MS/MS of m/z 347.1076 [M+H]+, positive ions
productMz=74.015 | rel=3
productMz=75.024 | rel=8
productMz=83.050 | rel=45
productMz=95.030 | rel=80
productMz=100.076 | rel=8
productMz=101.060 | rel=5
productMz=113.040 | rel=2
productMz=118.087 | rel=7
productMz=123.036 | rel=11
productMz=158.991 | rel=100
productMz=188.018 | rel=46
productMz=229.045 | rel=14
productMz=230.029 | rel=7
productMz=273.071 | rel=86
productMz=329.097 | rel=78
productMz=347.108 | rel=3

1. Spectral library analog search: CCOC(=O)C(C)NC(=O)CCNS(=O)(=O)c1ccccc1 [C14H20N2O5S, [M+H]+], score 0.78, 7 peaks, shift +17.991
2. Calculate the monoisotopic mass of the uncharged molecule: 346.0999
3. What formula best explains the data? C14H19FN2O5S
4. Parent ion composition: C14H20FN2O5S+
5. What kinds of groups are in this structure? carboxylic acid; amide; sulfonamide; benzene ring; aryl fluoride
6. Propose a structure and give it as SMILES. C(CC(=O)NC(C)C(C)C(=O)O)NS(=O)(=O)c1ccc(F)cc1
7. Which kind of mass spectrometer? Bruker timsTOF Pro 2
8. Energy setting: stepped 20/40/60 eV
9. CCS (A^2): 175.2
